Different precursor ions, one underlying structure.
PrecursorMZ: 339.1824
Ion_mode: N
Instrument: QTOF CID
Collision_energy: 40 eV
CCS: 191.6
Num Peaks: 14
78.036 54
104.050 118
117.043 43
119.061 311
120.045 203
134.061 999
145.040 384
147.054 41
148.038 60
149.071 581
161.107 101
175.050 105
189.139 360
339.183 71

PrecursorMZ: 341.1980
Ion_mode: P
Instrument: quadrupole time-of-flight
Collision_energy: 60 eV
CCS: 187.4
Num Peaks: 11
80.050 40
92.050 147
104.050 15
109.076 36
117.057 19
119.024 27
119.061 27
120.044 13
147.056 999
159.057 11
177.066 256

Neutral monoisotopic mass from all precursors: 340.1897 from 339.1824 as [M-H]-, 340.1907 from 341.1980 as [M+H]+.
Candidate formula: C19H24N4O2
Annotated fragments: from the [M+H]+ precursor, 177.066 C9H9N2O2+; 147.056 C8H7N2O+; 109.076 C6H9N2+; 92.050 C6H6N+; 80.050 C5H6N+
Which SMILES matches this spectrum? CC(C)CN(Cc1ccccn1)C(=O)Nc1cnc2c(c1)COCC2
